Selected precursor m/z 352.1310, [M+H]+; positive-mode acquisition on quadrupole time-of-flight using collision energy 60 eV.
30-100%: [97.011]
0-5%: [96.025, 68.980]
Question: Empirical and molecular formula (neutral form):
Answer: C16H21N3O4S
Question: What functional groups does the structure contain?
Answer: carboxylic acid; aniline nitrogen; sulfonamide; benzene ring; imidazole
Question: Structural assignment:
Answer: CC(C)c1nc(S(=O)(=O)Nc2ccc(C(C)(C)C(=O)O)cc2)c[nH]1
Question: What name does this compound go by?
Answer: 2-methyl-2-{4-[2-(propan-2-yl)-1H-imidazole-4-sulfonamido]phenyl}propanoic acid
